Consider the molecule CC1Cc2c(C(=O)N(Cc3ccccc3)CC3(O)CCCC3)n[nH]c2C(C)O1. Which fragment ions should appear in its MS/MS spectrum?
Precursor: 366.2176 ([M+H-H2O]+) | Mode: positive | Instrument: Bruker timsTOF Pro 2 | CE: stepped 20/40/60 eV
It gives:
high (30-100%): m/z 366.218 [C22H28N3O2+], 179.082 [C9H11N2O2+], 135.056 [C7H7N2O+], 91.054 [C7H7+]
mid (5-30%): m/z 286.155 [C16H20N3O2+], 196.109 [C9H14N3O2+], 188.144 [C13H18N+], 177.066 [C9H9N2O2+], 171.117 [C13H15+], 129.070
low (0-5%): m/z 274.155 [C15H20N3O2+], 243.149, 96.081 [C6H10N+], 81.070 [C6H9+], 77.039 [C6H5+], 67.018
